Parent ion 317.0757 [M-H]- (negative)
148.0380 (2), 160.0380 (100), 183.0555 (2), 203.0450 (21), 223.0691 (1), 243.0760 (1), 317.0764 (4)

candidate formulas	C9H19ClN2O8 (-0.1 ppm), C13H13F3N2O4 (+0.7 ppm), C10H23ClN2O3S2 (-2.8 ppm), C8H17ClF2N6OS (-3.6 ppm), C11H13ClF2N6O (+7.0 ppm); 75 CHNOPSFCl formulas within 10 ppm
formula	C13H13F3N2O4
fragments	203.0450 C10H7N2O3-, 160.0380 C7H5F3N-
smiles	Cc1nc(C(F)(F)F)ccc1C(=O)NC1CCOC1C(=O)O
instrument	Bruker timsTOF Pro 2
collision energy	40 eV
ccs	169.9
